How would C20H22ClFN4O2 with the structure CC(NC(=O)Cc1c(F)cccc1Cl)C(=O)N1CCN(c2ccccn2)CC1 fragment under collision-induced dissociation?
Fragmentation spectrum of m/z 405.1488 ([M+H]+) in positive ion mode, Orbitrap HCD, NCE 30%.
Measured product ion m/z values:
44.050 ... 10 C2H6N+
121.076 ... 15 C7H9N2+
164.118 ... 100 C9H14N3+
214.043 ... 17 C10H10ClFNO+
242.038 ... 4 C11H10ClFNO2+
